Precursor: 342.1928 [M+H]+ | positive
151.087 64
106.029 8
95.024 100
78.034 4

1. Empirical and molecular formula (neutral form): C18H23N5O2
2. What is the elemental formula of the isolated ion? C18H24N5O2+
3. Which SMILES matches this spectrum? C1CN(C(=O)c2cnn(CC(C)C)c2)CCN1C(=O)c1cccnc1
4. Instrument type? Bruker timsTOF Pro 2
5. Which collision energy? 40 eV
6. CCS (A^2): 189.5
